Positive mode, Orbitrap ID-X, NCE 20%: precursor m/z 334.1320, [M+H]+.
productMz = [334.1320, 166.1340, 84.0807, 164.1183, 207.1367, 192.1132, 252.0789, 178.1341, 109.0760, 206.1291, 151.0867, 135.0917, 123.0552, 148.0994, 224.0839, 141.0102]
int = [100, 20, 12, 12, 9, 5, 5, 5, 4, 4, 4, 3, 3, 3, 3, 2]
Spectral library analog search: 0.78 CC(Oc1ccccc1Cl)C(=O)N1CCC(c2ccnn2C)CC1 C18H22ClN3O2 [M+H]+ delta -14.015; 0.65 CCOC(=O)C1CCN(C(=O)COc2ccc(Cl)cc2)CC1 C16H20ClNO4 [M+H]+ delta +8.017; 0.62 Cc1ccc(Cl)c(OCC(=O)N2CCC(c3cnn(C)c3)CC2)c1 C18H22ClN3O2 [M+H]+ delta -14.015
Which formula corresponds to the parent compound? C17H20ClN3O2
Ion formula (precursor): C17H21ClN3O2+
Q: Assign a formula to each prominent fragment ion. 252.0789 C13H15ClNO2+; 192.1132 C10H14N3O+; 166.1340 C9H16N3+; 164.1183 C9H14N3+; 84.0807 C5H10N+
Diagnostic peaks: 84.0807 = tetrahydropyridinium (piperidine type)
Substructures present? amide; benzene ring; piperidine; pyrazole; aryl chloride
Top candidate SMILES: Cn1cc(C2CCN(C(=O)COc3ccccc3Cl)CC2)cn1
Name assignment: 2-(2-chlorophenoxy)-1-[4-(1-methyl-1H-pyrazol-4-yl)piperidin-1-yl]ethan-1-one
